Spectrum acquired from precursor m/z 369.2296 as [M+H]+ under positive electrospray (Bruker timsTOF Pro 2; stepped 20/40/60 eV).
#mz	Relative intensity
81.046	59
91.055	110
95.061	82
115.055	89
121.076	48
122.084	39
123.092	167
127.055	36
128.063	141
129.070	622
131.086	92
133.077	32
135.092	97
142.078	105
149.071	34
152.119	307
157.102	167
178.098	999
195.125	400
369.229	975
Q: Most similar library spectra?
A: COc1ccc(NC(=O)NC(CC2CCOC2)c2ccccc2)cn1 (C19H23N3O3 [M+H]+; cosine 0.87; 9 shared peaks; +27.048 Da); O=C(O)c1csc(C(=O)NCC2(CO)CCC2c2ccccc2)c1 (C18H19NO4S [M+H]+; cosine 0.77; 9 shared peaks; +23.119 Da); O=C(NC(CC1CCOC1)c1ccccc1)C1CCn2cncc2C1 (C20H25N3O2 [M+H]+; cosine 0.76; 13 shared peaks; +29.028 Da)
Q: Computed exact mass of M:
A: 368.2212
Q: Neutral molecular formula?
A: C21H28N4O2
Q: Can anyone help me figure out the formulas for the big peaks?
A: 195.125 C9H15N4O+, 178.098 C9H12N3O+, 129.070 C10H9+
Q: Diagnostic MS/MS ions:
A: 91.055 = benzyl/tropylium
Q: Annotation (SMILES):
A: O=C(NC(CC1CCOC1)c1ccccc1)N1CCCC(c2ncc[nH]2)C1
Q: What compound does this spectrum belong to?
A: 3-(1H-imidazol-2-yl)-N-[2-(oxolan-3-yl)-1-phenylethyl]piperidine-1-carboxamide
